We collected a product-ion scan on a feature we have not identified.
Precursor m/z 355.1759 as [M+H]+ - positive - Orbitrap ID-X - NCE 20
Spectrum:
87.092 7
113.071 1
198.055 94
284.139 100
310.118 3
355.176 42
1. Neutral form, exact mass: 354.1692
2. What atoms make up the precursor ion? C19H23N4O3+
3. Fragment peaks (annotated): 284.139 C16H18N3O2+; 198.055 C12H8NO2+; 87.092 C4H11N2+
4. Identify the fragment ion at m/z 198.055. C12H8NO2+
5. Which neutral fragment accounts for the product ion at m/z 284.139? C3H5NO
6. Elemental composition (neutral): C19H22N4O3
7. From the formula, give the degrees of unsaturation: 11
8. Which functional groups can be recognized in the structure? amide, urea, benzene ring, pyridine, piperazine
9. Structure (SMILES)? n1ccc(Oc2ccccc2)c(C(=O)N2CCN(C(=O)NCC)CC2)c1
